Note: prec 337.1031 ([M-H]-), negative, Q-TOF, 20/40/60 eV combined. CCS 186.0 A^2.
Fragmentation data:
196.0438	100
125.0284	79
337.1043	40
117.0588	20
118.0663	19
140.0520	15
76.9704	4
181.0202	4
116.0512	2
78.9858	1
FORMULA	C16H19FN2O3S
SMILES	O=S(C)(=O)Nc1ccc(C(C)Nc2cc(F)ccc2OC)cc1
